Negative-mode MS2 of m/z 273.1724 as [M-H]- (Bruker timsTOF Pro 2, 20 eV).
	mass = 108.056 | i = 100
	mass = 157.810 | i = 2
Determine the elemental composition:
C15H22N4O
What's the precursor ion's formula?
C15H21N4O-
Rings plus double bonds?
7
Functional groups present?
urea, pyrimidine
Annotated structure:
Cc1ncc(NC(=O)NC2CCCC(C3CC3)C2)cn1
